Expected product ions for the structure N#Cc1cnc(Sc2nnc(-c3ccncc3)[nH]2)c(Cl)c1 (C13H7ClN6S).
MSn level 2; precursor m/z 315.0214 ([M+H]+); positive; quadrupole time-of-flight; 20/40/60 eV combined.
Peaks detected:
79.0427 : 8; 105.0453 : 59; 123.0144 : 12; 150.0254 : 4; 252.0472 : 10; 255.0438 : 19; 279.0455 : 6; 315.0222 : 100
